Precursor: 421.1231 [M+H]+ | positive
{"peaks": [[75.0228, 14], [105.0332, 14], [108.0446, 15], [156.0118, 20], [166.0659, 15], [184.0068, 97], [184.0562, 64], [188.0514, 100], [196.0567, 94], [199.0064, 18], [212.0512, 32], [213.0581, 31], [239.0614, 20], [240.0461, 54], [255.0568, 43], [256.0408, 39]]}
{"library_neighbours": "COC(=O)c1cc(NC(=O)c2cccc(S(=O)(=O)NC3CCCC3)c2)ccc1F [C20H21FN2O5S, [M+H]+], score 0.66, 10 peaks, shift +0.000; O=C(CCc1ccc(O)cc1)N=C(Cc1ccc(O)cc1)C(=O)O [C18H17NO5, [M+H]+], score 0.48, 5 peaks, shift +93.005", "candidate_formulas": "C20H21FN2O5S (+0.7 ppm), C12H25FN4O7S2 (+2.3 ppm), C13H23F6O6P (+5.2 ppm); 234 CHNOPSFCl formulas within 10 ppm", "formula": "C20H21FN2O5S", "diagnostic_ions": "105.0332 = benzoyl", "groups": "ester; amide; methoxy; sulfonamide; benzene ring; aryl fluoride", "smiles": "COC(=O)c1ccc(F)c(NC(=O)c2cccc(S(=O)(=O)NC3CCCC3)c2)c1", "instrument": "Bruker timsTOF Pro 2", "collision_energy": "60 eV", "ccs": "188.9"}
